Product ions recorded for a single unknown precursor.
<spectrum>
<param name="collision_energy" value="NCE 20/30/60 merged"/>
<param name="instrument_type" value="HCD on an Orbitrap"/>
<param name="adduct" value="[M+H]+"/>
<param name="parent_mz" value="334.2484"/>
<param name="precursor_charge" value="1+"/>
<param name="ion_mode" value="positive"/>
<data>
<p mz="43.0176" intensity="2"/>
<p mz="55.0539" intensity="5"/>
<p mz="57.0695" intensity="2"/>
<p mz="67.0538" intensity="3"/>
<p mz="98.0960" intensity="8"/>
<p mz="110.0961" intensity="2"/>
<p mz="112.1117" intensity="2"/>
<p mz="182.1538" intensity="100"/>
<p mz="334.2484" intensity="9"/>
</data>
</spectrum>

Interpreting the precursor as [M+H]+ gives M = 334.2484 - 1.0073, i.e. 333.2411 Da.
Neutral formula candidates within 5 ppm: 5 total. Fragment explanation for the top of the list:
C14H32ClN7 +1.1 ppm, 18%
C19H31N3O2 -1.5 ppm, 100%
C12H28FN9O +3.1 ppm, 100%
C12H31N9S -3.6 ppm, 18%
C16H32FN3O3 -4.9 ppm, 100%
Fragment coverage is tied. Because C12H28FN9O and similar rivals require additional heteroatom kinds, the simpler C19H31N3O2 is chosen (-1.5 ppm; RDBE 6).
Consistent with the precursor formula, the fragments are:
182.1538 C11H20NO+, loss of C8H12N2O
98.0960 C6H12N+, loss of C13H20N2O2
55.0539 C4H7+, loss of C15H25N3O2
With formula C19H31N3O2, the structure that explains the spectrum is CC(C)(C)c1ccc(OCC2CCN(CC3CCOC3)CC2)nn1.
Remember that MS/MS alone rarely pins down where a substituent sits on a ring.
